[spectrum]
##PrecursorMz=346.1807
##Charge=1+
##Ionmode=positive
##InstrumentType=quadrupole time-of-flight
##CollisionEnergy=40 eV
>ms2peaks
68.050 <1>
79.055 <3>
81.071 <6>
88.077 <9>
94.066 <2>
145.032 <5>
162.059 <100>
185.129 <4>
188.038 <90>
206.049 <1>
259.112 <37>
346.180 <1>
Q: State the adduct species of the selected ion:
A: [M+H]+
Q: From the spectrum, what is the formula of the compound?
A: C15H27N3O4S
Q: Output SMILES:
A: CC(C)(CNC(=O)N1CC2CCS(=O)(=O)C2C1)N1CCOCC1
